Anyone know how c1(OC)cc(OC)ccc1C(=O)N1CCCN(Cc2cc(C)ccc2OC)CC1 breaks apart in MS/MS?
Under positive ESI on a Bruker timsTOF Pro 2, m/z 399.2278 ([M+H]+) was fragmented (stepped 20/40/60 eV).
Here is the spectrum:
S [>30%]:
105.070; 135.081; 165.055; 399.229
M [5-30%]:
77.039; 79.055; 103.055; 107.086; 122.037; 299.128
W [<5%]:
135.045; 150.032
